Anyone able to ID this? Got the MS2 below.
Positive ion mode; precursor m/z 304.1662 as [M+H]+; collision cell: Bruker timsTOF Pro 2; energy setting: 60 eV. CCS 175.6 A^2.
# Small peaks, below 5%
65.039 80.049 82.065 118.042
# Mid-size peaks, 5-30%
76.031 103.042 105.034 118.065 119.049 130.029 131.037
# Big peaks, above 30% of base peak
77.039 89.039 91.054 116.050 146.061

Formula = C16H21N3O3
Smiles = c1(C#N)ccc(CN2CCCC2(COC)C(N)=O)cc1OC
